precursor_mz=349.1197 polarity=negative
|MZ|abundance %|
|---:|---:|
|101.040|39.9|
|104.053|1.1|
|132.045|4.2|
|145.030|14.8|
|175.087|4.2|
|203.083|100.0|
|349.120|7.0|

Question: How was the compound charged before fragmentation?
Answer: [M-H]-
Question: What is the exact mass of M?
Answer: 350.1267
Question: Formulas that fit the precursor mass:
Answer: C20H18N2O4 (+0.9 ppm), C11H24ClFN2O7 (+3.9 ppm), C18H17F3N2O2 (+7.9 ppm), C15H24F2N2OS2 (-8.1 ppm); 88 CHNOPSFCl formulas within 10 ppm
Question: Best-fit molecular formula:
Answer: C20H18N2O4
Question: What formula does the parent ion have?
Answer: C20H17N2O4-
Question: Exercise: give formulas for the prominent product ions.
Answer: 203.083 C11H11N2O2-; 145.030 C9H5O2-; 101.040 C8H5-
Question: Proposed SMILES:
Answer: c1c(CNC(=O)c2cc3ccccc3c(=O)o2)cccc1C(=O)NCC
Question: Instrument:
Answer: Bruker timsTOF Pro 2
Question: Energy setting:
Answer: stepped 20/40/60 eV
Question: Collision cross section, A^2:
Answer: 189.0
